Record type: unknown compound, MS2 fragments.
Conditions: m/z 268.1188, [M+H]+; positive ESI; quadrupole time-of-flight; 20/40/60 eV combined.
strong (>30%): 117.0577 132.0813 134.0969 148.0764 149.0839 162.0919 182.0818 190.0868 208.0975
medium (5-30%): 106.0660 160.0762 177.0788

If [M+H]+ is correct, the neutral compound is 268.1188 - 1.0073 = 267.1115 Da.
A 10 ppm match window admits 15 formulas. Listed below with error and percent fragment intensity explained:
C13H17NO5 +3.2 ppm, 100%
C11H14FN5O2 -6.1 ppm, 79%
C7H18N5O4P +7.0 ppm, 96%
C12H18N3O2P -8.0 ppm, 79%
C13H18ClN3O -8.7 ppm, 74%
Result: C13H17NO5 explains the most MS/MS signal at +3.2 ppm, RDBE 6.
The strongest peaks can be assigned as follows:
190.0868 C11H12NO2+, loss of C2H6O3
182.0818 C9H12NO3+, loss of C4H6O2
162.0919 C10H12NO+, loss of C3H6O4
149.0839 C9H11NO+, loss of C4H7O4
134.0969 C9H12N+, loss of C4H6O5
132.0813 C9H10N+, loss of C4H8O5
117.0577 C8H7N+, loss of C5H11O5
Observed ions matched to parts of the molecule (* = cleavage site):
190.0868 *c1ccc(NC(=O)C(C)OC)c(C)c1
182.0818 *Nc1ccc(OCC(=O)O)cc1C
162.0919 *c1ccc(NC(=O)C(*)C)c(C)c1
Assigned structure COC(C)C(=O)Nc1ccc(OCC(=O)O)cc1C; molecular formula C13H17NO5.
